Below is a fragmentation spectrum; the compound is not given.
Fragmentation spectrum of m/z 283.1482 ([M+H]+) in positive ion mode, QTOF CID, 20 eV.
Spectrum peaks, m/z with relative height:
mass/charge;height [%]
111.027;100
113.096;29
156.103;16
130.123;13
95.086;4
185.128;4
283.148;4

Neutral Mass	282.1402
Precursor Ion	C14H23N2O2S+
Formula	C14H22N2O2S
Rdbe	5
Smiles	Cc1ccsc1CNC(=O)NC(C)C1CCOCC1
